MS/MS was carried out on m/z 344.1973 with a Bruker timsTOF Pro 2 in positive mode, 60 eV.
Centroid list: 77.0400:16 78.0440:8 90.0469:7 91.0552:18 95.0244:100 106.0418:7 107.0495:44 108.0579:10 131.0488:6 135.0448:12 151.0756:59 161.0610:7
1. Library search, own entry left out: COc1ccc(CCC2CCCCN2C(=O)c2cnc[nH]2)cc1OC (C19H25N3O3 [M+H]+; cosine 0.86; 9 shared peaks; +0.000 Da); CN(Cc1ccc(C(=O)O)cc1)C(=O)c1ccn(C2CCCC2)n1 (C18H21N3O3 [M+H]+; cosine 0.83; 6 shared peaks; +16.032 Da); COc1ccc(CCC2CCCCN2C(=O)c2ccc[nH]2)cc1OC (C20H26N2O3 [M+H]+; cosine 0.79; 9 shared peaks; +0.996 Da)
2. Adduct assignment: [M+H]+
3. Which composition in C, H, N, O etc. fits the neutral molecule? C19H25N3O3
4. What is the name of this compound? 2-[2-(3,4-dimethoxyphenyl)ethyl]-1-(1H-pyrazole-3-carbonyl)piperidine
5. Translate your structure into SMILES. COc1ccc(CCC2CCCCN2C(=O)c2cc[nH]n2)cc1OC
